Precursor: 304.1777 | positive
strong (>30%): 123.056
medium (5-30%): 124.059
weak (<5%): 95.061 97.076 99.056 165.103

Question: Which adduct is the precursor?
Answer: [M+H]+
Question: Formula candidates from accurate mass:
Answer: C15H21N5O2 (+3.0 ppm), C10H22ClN9 (+5.8 ppm), C10H19F2N9 (-9.0 ppm); 15 CHNOPSFCl formulas within 10 ppm
Question: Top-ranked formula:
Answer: C15H21N5O2
Question: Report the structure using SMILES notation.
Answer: Cc1nnc(CC2CCC(NC(=O)c3c(C)cnn3C)C2)o1
Question: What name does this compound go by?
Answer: 1,4-dimethyl-N-[(1S,3R)-3-[(5-methyl-1,3,4-oxadiazol-2-yl)methyl]cyclopentyl]-1H-pyrazole-5-carboxamide
Question: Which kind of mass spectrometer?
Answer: Bruker timsTOF Pro 2
Question: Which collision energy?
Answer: 40 eV
Question: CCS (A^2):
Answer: 171.8
